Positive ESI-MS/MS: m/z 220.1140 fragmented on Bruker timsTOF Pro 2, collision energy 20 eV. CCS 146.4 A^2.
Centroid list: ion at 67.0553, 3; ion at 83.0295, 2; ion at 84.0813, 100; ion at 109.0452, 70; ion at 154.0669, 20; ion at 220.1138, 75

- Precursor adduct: [M+H-CH3OH]+
- Anyone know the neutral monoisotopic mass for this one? 251.1322
- Assigned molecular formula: C14H18FNO2
- Formula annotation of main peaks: 154.0669 C8H9FNO+, 109.0452 C7H6F+, 84.0813 C5H10N+
- Peaks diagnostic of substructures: 109.0452 = fluorobenzyl
- What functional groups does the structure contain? amide; methoxy; benzene ring; aryl fluoride
- Proposed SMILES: COCC1CCC1NC(=O)Cc1cccc(F)c1
